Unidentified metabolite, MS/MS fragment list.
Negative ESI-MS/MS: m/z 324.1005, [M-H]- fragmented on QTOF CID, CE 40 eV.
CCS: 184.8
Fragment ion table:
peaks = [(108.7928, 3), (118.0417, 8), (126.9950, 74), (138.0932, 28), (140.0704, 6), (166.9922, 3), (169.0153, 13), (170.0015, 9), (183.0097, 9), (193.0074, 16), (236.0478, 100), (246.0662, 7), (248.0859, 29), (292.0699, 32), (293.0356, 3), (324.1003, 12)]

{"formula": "C16H20ClNO4", "smiles": "c1(C(=O)N2CCCC(CCC(=O)O)C2)ccc(Cl)cc1OC"}
